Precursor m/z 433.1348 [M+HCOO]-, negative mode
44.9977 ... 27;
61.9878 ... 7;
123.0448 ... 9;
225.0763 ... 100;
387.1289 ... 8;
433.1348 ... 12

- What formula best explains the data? C17H24O10
- Composition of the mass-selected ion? C18H25O12-
- Neutral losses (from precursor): CH2O2 (formic acid from the adduct) to 387.1289
- Can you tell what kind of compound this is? Prenol lipids / Terpene glycosides
- What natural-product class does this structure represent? Terpenoids > Monoterpenoids
- Which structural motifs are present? ester; alcohol; methoxy; glycoside
- Connectivity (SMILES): C1(CO)=CCC2C(C(=O)OC)=COC(OC3OC(CO)C(O)C(O)C3O)C12
- Compound: Geniposide
- MS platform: Orbitrap ID-X
- Collision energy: NCE 15%
